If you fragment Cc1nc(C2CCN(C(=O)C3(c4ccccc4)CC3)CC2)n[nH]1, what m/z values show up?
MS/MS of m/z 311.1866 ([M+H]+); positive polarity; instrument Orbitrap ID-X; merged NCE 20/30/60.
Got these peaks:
(69.0695 3)(C5H9+) (80.0490 3)(C5H6N+) (91.0538 9)(C7H7+) (97.0643 10)(C6H9O+) (105.0694 3)(C8H9+)
(115.0538 25)(C9H7+) (117.0694 100)(C9H9+) (120.0805 2)(C8H10N+) (131.0598 2)(C8H7N2+) (136.1117 3)(C9H14N+)
(145.0644 15)(C10H9O+) (165.1132 3)(C8H13N4+) (167.1288 5)(C8H15N4+) (215.1291 9)(C12H15N4+) (283.1920 5)(C17H23N4+)
(311.1866 46)(C18H23N4O+)
